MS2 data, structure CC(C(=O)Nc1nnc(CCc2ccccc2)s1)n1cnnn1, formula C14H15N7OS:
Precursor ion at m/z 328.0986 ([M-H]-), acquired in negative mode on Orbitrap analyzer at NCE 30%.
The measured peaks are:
41.014 / 10, 57.975 / 31, 67.030 / 10, 72.986 / 17, 137.046 / 100, 152.057 / 65, 204.059 / 83 (C10H10N3S-), 300.091 / 14, 328.098 / 26 (C14H14N7OS-)
